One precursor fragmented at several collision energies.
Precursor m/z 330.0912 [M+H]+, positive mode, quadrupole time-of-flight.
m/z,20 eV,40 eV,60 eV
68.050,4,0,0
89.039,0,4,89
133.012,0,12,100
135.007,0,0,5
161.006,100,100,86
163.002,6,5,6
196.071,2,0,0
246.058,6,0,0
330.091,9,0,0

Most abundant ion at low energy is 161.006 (C9H5OS+); at high energy it is 133.012 (C8H5S+).
- Major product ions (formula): 161.006 C9H5OS+; 133.012 C8H5S+
- What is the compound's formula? C16H15N3O3S
- Annotation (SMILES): Cc1noc(C2CC(O)CN2C(=O)c2cc3ccccc3s2)n1
